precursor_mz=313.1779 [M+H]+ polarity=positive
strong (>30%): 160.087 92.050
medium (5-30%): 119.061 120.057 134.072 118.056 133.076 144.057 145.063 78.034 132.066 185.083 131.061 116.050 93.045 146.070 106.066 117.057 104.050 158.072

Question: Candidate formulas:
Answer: C16H20N6O (+2.4 ppm), C11H20F4N6 (+6.6 ppm), C13H30ClN2O2P (-8.7 ppm), C18H29ClS (+8.9 ppm), C15H27F3OS (-9.1 ppm); 31 CHNOPSFCl formulas within 10 ppm
Question: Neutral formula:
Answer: C16H20N6O
Question: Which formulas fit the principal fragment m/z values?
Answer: 160.087 C9H10N3+, 144.057 C8H6N3+, 134.072 C7H8N3+, 120.057 C6H6N3+, 92.050 C6H6N+
Question: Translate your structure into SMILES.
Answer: Cc1cc(C(=O)Nc2ccnn2C(C)C)c2c(C)nn(C)c2n1
Question: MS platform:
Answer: Bruker timsTOF Pro 2
Question: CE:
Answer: 60 eV
Question: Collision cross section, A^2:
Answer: 181.3
